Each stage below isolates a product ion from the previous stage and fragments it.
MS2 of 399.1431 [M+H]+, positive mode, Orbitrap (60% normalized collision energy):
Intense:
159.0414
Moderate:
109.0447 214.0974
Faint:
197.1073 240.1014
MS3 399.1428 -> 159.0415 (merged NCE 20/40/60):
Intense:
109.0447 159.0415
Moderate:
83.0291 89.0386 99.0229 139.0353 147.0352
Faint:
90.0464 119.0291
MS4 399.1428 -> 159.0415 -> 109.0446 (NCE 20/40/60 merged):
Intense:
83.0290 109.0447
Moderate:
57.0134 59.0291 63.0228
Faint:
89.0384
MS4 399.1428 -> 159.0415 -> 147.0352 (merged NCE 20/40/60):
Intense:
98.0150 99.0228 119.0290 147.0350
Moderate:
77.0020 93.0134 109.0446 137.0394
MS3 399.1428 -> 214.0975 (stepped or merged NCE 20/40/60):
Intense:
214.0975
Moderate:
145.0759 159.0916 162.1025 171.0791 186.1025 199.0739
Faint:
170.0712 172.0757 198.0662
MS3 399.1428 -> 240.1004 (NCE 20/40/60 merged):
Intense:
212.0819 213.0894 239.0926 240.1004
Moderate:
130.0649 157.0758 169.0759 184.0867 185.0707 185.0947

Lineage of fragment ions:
C21H18F3N4O+ -(C13H12N4O)-> C8H6F3+ -(CF2)-> C7H6F+
formula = C21H17F3N4O
smiles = Cc1ccc(-n2ncc3c(=O)n(Cc4cccc(C(F)(F)F)c4)cnc32)c(C)c1
